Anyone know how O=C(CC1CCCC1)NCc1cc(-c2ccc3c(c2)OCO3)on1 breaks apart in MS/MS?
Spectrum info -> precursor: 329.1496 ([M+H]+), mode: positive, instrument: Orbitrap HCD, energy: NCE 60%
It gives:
# M/Z	abundance	label
174.0551	17	C10H8NO2+
149.0229	15
144.0438	26	C9H6NO+
116.0491	17	C8H6N+
83.0851	87	C6H11+
55.0539	100	C4H7+
